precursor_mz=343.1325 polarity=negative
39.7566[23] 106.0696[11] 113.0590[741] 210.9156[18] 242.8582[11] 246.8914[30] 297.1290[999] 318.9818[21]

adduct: [M+HCOO]-
candidate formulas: C9H23ClN6OS (+0.1 ppm), C16H23ClO3 (+2.4 ppm), C14H22N2O3S (-2.7 ppm); 32 CHNOPSFCl formulas within 10 ppm
formula: C14H22N2O3S
neutral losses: CH2O2 (formic acid from the adduct) to 297.1290
rdbe: 5
smiles: CC(C)c1ncc(C(=O)NCC2(CO)CCOCC2)s1
instrument: Bruker timsTOF Pro 2
collision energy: 20 eV
ccs: 252.7
